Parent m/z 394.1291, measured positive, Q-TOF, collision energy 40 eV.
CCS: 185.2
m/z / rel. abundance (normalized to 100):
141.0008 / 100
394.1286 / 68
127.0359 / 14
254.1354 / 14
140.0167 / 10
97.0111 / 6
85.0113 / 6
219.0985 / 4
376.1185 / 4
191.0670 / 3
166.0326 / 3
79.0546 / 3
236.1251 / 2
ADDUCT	[M+H]+
NEUTRAL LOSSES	H2O (water) to 376.1185
FORMULA	C20H21F2NO3S
SMILES	O=C(O)c1sccc1CN1C2CCC1CC(O)(Cc1ccc(F)cc1F)C2
